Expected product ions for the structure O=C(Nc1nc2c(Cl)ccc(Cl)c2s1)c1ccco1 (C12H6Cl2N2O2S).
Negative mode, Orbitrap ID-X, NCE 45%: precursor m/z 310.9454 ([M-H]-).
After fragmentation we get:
Intense (> 30 %): 57.975 216.939 [C7H3Cl2N2S-] 310.945 [C12H5Cl2N2O2S-]. Moderate (5–30 %): 41.998 [CNO-] 67.018 [C4H3O-] 92.998 [C5HO2-] 201.928 [C7H2Cl2NS-] 215.931 [C7H2Cl2N2S-] 217.923. Faint (≤ 5 %): 240.939 241.923.
